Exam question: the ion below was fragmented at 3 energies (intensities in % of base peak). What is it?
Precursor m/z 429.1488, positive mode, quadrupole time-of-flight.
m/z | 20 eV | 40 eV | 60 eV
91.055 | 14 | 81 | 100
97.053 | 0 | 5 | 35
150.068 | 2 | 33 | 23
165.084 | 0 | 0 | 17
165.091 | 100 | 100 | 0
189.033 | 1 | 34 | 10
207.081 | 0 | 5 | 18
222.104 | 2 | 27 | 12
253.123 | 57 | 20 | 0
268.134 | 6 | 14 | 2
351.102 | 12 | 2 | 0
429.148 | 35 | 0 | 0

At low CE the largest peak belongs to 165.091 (C10H13O2+); by high CE, 91.055 (C7H7+) is largest.
{"adduct": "[M+H]+", "formula": "C22H24N2O5S", "smiles": "C1(c2ccccc2)c2cc(OC)c(OC)cc2CCN1S(=O)(=O)c1c(C)noc1C"}
